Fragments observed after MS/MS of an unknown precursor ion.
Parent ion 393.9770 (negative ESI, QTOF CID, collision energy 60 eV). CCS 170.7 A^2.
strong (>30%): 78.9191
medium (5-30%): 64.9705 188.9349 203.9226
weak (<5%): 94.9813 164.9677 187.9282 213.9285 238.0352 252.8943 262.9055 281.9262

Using [M-H]-, the arithmetic 393.9770 + 1.0073 gives 394.9843 Da for M.
Elemental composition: C13H15BrFNO5S, +1.1 ppm, RDBE 6.
Taking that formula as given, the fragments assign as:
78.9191 Br-, loss of C13H14FNO5S; bromide
64.9705 HO2S-, loss of C13H13BrFNO3
Candidate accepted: COc1cc(Br)c(F)cc1S(=O)(=O)N1CCCC(C(=O)O)C1, C13H15BrFNO5S.
